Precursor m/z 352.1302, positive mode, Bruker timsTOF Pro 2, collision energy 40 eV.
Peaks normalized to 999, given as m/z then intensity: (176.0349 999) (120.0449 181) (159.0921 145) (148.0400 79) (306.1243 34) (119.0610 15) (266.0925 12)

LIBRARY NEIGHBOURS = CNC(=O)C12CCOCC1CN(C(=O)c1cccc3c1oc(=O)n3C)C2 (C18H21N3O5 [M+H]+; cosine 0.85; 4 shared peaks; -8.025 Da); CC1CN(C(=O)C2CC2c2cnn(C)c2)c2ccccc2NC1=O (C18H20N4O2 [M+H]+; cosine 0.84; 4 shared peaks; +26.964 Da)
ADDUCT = [M+H]+
NEUTRAL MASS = 351.1219
FORMULA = C19H17N3O4
PRECURSOR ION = C19H18N3O4+
FRAGMENTS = 306.1243 C18H16N3O2+, 176.0349 C9H6NO3+, 159.0921 C10H11N2+, 148.0400 C8H6NO2+, 120.0449 C7H6NO+
NAME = 3-methyl-2-oxo-N-[2-(2-oxopyrrolidin-1-yl)phenyl]-2,3-dihydro-1,3-benzoxazole-7-carboxamide
SMILES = c1(C(=O)Nc2ccccc2N2CCCC2=O)cccc2c1oc(=O)n2C
